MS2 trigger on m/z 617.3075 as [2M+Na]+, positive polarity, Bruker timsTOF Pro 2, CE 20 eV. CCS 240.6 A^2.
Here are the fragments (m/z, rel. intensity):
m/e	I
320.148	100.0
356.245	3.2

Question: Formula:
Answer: C16H19N5O
Question: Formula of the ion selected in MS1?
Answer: C32H38N10NaO2+
Question: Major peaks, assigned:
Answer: 320.148 C16H19N5NaO+
